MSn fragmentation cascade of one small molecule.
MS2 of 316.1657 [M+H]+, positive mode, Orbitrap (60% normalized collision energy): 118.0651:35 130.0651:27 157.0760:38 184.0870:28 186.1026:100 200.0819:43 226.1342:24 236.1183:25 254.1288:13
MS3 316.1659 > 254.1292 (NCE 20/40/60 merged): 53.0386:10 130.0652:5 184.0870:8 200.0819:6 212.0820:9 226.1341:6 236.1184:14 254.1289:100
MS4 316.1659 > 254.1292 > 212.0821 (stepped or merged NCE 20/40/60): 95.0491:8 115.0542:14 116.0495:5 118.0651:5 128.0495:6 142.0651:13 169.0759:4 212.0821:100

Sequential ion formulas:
C17H22N3O3+ -(C2H6O2)-> C15H16N3O+ -(C3H6)-> C12H10N3O+
- Give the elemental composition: C17H21N3O3
- Canonical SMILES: COC1(C(=O)Nc2cc(C)n(-c3ccccc3)n2)CCOCC1
